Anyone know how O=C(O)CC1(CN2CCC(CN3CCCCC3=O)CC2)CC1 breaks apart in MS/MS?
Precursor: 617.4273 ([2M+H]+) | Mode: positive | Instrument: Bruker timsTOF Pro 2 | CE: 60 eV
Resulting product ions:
<productMz>309.2153 197.1651 98.0958 291.2063</productMz>
<RelativeIntensity>1000 136 91 89</RelativeIntensity>
<label>"C17H29N2O3+" "C11H21N2O+" "C6H12N+" "C17H27N2O2+"</label>
Ion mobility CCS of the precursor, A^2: 253.0
